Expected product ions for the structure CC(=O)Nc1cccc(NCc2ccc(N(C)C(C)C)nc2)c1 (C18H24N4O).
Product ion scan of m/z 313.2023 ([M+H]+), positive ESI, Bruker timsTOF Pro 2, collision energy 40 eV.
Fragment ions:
intense (>30%): 121.076 [C7H9N2+]
moderate (5-30%): 109.076 [C6H9N2+], 151.087 [C8H11N2O+], 163.124 [C10H15N2+]
faint (<5%): 93.058 [C6H7N+], 94.066 [C6H8N+], 107.061 [C6H7N2+]
Collision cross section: 173.9
